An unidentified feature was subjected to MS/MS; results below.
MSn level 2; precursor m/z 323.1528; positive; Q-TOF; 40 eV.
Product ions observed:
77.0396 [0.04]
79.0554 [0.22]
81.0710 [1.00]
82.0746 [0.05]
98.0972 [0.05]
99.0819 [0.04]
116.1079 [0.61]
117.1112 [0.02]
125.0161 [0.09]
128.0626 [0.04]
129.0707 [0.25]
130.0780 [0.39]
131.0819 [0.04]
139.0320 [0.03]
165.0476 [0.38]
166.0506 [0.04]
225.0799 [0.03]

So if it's [M+H]+, the molecule itself is 323.1528 - 1.0073 = 322.1455 Da.
Accurate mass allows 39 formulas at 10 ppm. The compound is C17H23ClN2O2 (+2.2 ppm, 7 rings plus double bonds).
Breaking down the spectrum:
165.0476 C10H10Cl+, loss of C7H14N2O2
130.0780 C10H10+, loss of C7H14ClN2O2
129.0707 C10H9+, loss of C7H15ClN2O2
125.0161 C7H6Cl+, loss of C10H18N2O2; chlorobenzyl
116.1079 C6H14NO+, loss of C11H10ClNO
98.0972 C6H12N+, loss of C11H12ClNO2
81.0710 C6H9+, loss of C11H15ClN2O2
79.0554 C6H7+, loss of C11H17ClN2O2
77.0396 C6H5+, loss of C11H19ClN2O2; phenyl
Rough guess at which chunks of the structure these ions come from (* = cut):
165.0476 *C1CC(c2cccc(Cl)c2)C1
130.0780 *c1cccc(C2CC(*)C2)c1
129.0707 *c1cccc(C2CC(*)C2)c1
125.0161 *C(*)c1cccc(Cl)c1
Name: 3-[3-(3-chlorophenyl)cyclobutyl]-1-[(1S,3R)-3-(hydroxymethyl)cyclopentyl]urea; Formula: C17H23ClN2O2; SMILES: O=C(NC1CCC(CO)C1)NC1CC(c2cccc(Cl)c2)C1
